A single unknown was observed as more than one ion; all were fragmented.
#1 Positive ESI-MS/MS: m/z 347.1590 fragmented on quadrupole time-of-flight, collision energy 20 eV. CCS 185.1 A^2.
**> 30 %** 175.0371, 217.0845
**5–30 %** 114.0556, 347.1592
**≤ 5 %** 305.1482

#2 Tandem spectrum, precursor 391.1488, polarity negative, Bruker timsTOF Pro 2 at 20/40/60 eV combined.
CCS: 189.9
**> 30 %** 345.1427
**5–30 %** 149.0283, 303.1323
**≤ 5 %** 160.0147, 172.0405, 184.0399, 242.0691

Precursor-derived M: 346.1517 from 347.1590 as [M+H]+, 346.1506 from 391.1488 as [M+HCOO]-.
Question: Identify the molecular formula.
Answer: C16H21F3N2O3
Question: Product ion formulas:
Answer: from the [M+H]+ precursor, 217.0845 C11H12F3O+, 175.0371 C8H6F3O+, 114.0556 C5H8NO2+
Question: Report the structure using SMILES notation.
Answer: CC(=O)NCCC(=O)NCc1ccc(OC(C)C)cc1C(F)(F)F
